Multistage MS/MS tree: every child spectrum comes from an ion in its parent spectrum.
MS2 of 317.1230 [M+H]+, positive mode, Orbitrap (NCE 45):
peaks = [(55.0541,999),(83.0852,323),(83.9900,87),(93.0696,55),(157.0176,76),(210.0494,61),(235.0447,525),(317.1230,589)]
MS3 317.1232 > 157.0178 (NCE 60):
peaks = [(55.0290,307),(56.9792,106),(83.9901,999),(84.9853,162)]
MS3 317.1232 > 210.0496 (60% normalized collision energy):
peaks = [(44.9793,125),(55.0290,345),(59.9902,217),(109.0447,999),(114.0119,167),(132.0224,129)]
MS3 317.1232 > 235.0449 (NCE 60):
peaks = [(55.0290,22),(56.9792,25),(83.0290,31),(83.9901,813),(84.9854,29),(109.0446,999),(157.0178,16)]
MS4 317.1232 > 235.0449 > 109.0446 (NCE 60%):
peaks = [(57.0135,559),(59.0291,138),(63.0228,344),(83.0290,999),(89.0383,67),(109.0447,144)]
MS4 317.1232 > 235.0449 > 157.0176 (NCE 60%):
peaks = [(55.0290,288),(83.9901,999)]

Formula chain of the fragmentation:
C16H18FN4S+ -(C6H10)-> C10H8FN4S+ -(C3H2N4S)-> C7H6F+
formula	C16H17FN4S
smiles	Fc1ccc(Cc2nnc3sc(C4CCCCC4)nn23)cc1
